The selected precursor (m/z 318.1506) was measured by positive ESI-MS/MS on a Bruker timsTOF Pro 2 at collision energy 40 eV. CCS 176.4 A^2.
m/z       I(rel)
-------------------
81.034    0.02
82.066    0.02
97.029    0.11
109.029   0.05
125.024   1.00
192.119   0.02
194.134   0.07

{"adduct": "[M+H]+", "neutral_mass": "317.1427", "precursor_ion": "C18H21FNO3+", "fragments": "194.134 C12H17FN+, 125.024 C6H5O3+, 109.029 C6H5O2+, 97.029 C5H5O2+", "formula": "C18H20FNO3", "rdbe": "9", "groups": "carboxylic acid; tertiary amine; benzene ring; piperidine; furan; aryl fluoride", "smiles": "OC(=O)c1ccoc1CN1CCC(Cc2cccc(F)c2)CC1"}
